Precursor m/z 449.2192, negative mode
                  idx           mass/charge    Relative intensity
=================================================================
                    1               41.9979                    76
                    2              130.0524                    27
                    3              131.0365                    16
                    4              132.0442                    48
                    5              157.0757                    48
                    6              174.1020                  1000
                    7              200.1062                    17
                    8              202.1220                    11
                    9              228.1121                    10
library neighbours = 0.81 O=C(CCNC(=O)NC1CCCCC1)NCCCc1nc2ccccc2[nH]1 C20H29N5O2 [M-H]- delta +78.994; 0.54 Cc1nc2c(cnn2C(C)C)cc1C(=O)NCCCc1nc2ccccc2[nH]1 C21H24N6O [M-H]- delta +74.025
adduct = [M+HCOO]-
formula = C24H28N4O2
smiles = CC(C)CC(C(=O)NCCCc1nc2ccccc2[nH]1)N1Cc2ccccc2C1=O
name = N-[3-(1H-benzimidazol-2-yl)propyl]-4-methyl-2-(1-oxo-1,3-dihydro-2H-isoindol-2-yl)pentanamide
instrument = Orbitrap ID-X
collision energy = 60% (normalized)
